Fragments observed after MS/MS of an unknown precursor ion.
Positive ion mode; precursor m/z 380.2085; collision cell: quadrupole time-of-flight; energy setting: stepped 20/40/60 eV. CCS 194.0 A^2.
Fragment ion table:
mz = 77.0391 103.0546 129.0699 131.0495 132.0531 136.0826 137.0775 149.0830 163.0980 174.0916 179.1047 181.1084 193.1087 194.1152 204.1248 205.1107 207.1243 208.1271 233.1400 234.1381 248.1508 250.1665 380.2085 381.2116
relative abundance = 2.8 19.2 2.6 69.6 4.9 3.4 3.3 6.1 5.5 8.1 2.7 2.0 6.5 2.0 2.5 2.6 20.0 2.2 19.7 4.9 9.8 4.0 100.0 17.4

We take [M+H]+, so the intact neutral weighs 380.2085 - 1.0073 = 379.2012 Da.
Candidate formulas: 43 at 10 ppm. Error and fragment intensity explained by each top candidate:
C21H25N5O2 +1.1 ppm, 91%
C18H26FN5O3 -2.0 ppm, 92%
C19H30N3O3P -3.3 ppm, 88%
C18H29N5O2S -7.8 ppm, 91%
Fragment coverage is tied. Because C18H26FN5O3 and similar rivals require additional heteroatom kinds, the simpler C21H25N5O2 is chosen (+1.1 ppm; RDBE 12).
Assign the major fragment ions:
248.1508 C12H18N5O+, loss of C9H8O
233.1400 C12H17N4O+, loss of C9H9NO
207.1243 C10H15N4O+, loss of C11H11NO
193.1087 C9H13N4O+, loss of C12H13NO
174.0916 C11H12NO+, loss of C10H14N4O
131.0495 C9H7O+, loss of C12H19N5O
103.0546 C8H7+, loss of C13H19N5O2
Give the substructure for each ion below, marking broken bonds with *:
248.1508 *N1CCN(c2cc(N3CCOCC3)ncn2)CC1
233.1400 *CCN(CC*)c1cc(N2CCOCC2)ncn1
131.0495 *C(=O)C1Cc2ccccc21
103.0546 *C1Cc2ccccc21
The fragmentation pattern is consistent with O=C(C1Cc2ccccc21)N1CCN(c2cc(N3CCOCC3)ncn2)CC1, formula C21H25N5O2.
